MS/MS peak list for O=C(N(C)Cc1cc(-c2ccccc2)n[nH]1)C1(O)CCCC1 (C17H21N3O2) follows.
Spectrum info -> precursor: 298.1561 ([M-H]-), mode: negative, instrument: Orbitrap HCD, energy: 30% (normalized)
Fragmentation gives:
#	peak_mz	Int.	ion
1	58.0296	4	C2H4NO-
2	83.0501	7	C5H7O-
3	142.0874	100	C7H12NO2-
4	186.1039	7	C11H12N3-
